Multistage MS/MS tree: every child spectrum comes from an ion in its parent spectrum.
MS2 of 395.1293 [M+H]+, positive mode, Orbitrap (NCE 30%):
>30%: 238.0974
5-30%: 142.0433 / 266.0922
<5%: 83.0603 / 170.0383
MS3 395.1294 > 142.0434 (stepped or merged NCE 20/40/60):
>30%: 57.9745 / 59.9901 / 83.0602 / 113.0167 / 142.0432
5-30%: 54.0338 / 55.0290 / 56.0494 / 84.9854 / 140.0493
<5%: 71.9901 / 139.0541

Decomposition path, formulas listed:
C19H19N6O2S+ -(C14H11N3O2)-> C5H8N3S+
Q: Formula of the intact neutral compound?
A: C19H18N6O2S
Q: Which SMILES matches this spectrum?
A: CCc1nnc(NC(=O)COc2ccc(C)cc2-n2nc3ccccc3n2)s1
